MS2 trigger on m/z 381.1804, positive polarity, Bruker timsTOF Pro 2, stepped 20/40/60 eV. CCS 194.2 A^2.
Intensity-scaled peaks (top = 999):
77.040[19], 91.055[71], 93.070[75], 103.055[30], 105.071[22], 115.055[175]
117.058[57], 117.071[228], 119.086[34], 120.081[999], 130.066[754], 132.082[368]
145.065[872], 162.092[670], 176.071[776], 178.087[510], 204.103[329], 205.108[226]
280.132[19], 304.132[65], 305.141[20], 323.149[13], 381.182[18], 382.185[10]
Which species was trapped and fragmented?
[M+H]+
Exact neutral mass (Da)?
380.1736
Name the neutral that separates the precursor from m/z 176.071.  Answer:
C12H15NO2
From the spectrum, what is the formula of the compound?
C22H24N2O4
Structural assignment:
c1cccc2c1CC(C(=O)O)N(C(=O)CC(NC(C)=O)c1ccc(C)cc1)C2
